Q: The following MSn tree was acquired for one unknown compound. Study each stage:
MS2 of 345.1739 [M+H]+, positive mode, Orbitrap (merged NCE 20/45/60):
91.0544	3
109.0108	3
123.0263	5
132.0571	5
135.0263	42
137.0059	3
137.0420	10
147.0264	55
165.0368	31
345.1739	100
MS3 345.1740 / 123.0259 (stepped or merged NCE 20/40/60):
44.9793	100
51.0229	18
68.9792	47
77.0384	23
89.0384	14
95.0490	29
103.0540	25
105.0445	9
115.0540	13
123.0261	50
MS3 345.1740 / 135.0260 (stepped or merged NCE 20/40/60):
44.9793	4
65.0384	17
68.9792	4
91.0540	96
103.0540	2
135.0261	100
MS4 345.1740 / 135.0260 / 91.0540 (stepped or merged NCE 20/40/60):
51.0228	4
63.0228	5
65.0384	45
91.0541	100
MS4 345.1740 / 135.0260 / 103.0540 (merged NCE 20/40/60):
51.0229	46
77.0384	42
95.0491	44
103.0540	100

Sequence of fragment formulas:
C18H25N4OS+, minus C11H18N4O gives C7H7S+
C18H25N4OS+, minus C10H18N4O gives C8H7S+, minus CS gives C7H7+
C18H25N4OS+, minus C10H18N4O gives C8H7S+, minus S gives C8H7+
1. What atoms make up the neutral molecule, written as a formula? C18H24N4OS
2. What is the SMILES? CCSc1ccccc1C(=O)N1CCN(c2nccn2CC)CC1
